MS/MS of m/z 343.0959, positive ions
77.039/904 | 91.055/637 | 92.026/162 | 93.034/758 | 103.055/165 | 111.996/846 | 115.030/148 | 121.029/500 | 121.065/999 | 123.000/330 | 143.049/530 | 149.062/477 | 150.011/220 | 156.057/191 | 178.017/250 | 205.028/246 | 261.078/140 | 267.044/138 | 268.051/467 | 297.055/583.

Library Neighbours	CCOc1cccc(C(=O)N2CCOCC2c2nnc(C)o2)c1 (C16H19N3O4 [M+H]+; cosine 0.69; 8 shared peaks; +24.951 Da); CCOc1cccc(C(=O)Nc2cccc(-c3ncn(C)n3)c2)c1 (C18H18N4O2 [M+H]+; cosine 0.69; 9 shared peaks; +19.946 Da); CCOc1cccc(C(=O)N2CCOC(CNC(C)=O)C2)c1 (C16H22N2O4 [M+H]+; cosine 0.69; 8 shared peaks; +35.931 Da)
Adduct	[M+H]+
Candidate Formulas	C17H15ClN4O2 (+0.8 ppm), C12H16Cl2N8 (+3.3 ppm), C14H21ClF2O3S (+5.3 ppm), C11H22N2O6S2 (-9.7 ppm); 104 CHNOPSFCl formulas within 10 ppm
Formula	C17H15ClN4O2
Fragments	297.055 C15H10ClN4O+; 149.062 C9H9O2+; 121.065 C8H9O+; 121.029 C7H5O2+; 111.996 C5H3ClN+; 93.034 C6H5O+; 91.055 C7H7+; 77.039 C6H5+
Neutral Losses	C2H6O (ethanol) to 297.055
Diagnostic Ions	77.039 = phenyl
Smiles	CCOc1cccc(C(=O)Nc2ccn(-c3ncccc3Cl)n2)c1
Instrument	Bruker timsTOF Pro 2
Collision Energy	60 eV
Ccs	182.6
